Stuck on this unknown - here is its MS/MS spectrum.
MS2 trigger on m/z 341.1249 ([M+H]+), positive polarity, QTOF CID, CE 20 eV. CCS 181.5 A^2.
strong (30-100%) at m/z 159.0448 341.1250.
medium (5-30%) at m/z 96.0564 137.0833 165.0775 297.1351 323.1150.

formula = C17H16N4O4
smiles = Cc1c(C(=O)N2Cc3nnc(C)n3CC2C(=O)O)oc2ccccc12
name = 3-methyl-7-(3-methyl-1-benzofuran-2-carbonyl)-5H,6H,7H,8H-[1,2,4]triazolo[4,3-a]pyrazine-6-carboxylic acid
